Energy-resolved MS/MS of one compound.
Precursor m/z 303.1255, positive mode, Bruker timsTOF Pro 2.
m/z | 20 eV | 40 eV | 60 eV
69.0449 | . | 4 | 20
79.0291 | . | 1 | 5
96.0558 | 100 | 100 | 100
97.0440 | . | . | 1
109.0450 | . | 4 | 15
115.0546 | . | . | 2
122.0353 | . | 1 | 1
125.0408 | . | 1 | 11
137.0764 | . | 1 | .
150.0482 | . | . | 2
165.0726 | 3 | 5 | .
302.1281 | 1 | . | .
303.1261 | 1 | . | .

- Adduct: [M+H]+
- Deduce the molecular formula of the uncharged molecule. C15H15FN4O2
- Structure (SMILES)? O=C(Nc1ccncn1)NC1CCCOc2cc(F)ccc21
